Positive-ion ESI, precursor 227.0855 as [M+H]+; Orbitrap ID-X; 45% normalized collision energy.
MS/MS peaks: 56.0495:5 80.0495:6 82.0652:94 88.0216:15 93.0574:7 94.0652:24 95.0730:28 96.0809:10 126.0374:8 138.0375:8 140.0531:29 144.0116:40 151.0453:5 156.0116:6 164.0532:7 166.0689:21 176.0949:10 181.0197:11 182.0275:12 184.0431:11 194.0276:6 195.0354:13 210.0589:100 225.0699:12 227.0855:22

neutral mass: 226.0776
precursor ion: C10H15N2O2S+
fragments: 210.0589 C10H12NO2S+, 166.0689 C9H12NS+, 144.0116 C5H6NO2S+, 140.0531 C7H10NS+, 82.0652 C5H8N+
neutral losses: H3N (ammonia) to 210.0589
formula: C10H14N2O2S
rdbe: 5
groups: carboxylic acid, secondary amine, piperidine, thiazole
smiles: Cc1nc(C2CCNCC2)sc1C(=O)O
